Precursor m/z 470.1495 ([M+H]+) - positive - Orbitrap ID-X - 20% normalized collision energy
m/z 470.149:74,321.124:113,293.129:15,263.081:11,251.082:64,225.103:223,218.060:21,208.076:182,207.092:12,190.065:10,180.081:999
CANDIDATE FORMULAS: C22H20F5N3O3 (-0.6 ppm), C22H21ClFN7O2 (-1.5 ppm), C23H24F4NO3P (-1.6 ppm), C16H34Cl2NO8P (+4.9 ppm); 147 CHNOPSFCl formulas within 5 ppm
FORMULA: C22H20F5N3O3
FRAGMENTS: 321.124 C19H17N2O3+; 251.082 C15H11N2O2+; 225.103 C14H13N2O+; 208.076 C14H10NO+; 180.081 C13H10N+
RDBE: 12
SMILES: CC(C)(C(=O)NCC(F)(F)C(F)(F)F)C(=O)NC1C(=O)Nc2ccccc2-c2ccccc21
